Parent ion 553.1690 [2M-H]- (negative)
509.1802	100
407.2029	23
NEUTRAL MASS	277.0885
FORMULA	C13H15N3O2S
INSTRUMENT	Bruker timsTOF Pro 2
COLLISION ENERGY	20/40/60 eV combined
CCS	242.2
